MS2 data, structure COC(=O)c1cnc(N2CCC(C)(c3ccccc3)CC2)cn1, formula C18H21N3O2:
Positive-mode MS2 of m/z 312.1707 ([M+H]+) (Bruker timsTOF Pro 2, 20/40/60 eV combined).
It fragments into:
<masses>79.030 91.055 94.066 103.055 109.040 115.055 117.063 130.066 157.079 166.062 192.077 209.108 210.115 225.139 280.146 312.172</masses>
<heights>69 67 59 53 58 44 84 102 141 438 42 49 41 246 1000 651</heights>
<ion>"C4H3N2+" "C7H7+" "C6H8N+" "C8H7+" "C5H5N2O+" "C9H7+" "" "" "" "C7H8N3O2+" "C9H10N3O2+" "C14H13N2+" "C14H14N2+" "" "C17H18N3O+" "C18H22N3O2+"</ion>
Collision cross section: 178.6
